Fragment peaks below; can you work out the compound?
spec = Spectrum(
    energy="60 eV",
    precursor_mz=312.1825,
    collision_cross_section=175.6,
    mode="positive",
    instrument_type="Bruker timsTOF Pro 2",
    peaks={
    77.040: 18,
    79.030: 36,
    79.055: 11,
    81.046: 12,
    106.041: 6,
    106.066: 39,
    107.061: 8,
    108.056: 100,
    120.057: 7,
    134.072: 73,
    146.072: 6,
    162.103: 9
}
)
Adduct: [M+H]+
Formula: C17H21N5O
Smiles: Cc1cnc(C(=O)NC2CCN(c3ncccn3)CC2)c(C)c1
Name: 3,5-dimethyl-N-[1-(pyrimidin-2-yl)piperidin-4-yl]pyridine-2-carboxamide
